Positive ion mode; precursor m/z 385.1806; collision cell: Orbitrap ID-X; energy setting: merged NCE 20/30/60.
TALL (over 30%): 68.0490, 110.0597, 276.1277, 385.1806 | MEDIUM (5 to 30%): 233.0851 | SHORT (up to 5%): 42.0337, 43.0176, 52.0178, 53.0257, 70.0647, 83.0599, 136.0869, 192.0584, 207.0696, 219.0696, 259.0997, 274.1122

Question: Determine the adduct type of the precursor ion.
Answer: [M+H]+
Question: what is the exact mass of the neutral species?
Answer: 384.1732
Question: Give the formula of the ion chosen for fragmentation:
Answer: C19H25N6OS+
Question: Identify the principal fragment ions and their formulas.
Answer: 276.1277 C13H18N5S+; 233.0851 C11H13N4S+; 207.0696 C9H11N4S+; 110.0597 C6H8NO+; 68.0490 C4H6N+
Question: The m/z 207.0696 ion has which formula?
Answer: C9H11N4S+
Question: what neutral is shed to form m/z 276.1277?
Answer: C6H7NO
Question: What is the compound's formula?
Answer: C19H24N6OS
Question: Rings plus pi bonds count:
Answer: 11
Question: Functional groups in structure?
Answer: tertiary amine, aniline nitrogen, piperazine, thiazole
Question: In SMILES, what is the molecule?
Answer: c1(C)nc(C)c(-c2ccc(N3CCN(Cc4c(C)noc4C)CC3)nn2)s1
